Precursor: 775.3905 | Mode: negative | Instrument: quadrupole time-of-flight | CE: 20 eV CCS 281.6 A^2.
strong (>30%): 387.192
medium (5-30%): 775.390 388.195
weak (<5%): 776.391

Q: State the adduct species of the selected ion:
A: [2M-H]-
Q: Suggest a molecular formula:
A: C21H28N2O5
